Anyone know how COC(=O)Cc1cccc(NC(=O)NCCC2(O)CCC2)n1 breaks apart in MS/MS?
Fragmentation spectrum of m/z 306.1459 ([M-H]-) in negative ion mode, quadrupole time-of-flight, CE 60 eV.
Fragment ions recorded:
65.998	5	C3NO-
90.035	56	C6H4N-
91.030	85	C5H3N2-
92.014	100
116.016	5	C7H2NO-
133.041	98	C7H5N2O-
159.020	11	C8H3N2O2-
Ion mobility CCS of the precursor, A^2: 169.2
